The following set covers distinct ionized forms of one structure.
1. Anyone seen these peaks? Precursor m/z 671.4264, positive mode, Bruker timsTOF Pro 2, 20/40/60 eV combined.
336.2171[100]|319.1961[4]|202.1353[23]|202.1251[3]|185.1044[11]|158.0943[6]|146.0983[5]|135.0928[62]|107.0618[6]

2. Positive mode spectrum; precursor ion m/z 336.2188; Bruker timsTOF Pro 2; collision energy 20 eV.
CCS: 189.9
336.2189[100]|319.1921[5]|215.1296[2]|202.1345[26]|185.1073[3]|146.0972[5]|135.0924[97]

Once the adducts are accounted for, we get 335.2096 from 671.4264 as [2M+H]+; 335.2115 from 336.2188 as [M+H]+.
1. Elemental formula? C20H25N5
2. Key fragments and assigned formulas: from the [M+H]+ precursor, 319.1921 C20H23N4+; 202.1345 C12H16N3+; 185.1073 C12H13N2+; 135.0924 C8H11N2+
3. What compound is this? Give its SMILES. c1(C)c(NC(C)c2cc3n(n2)CCC3)cnn1-c1cc(C)ccc1C
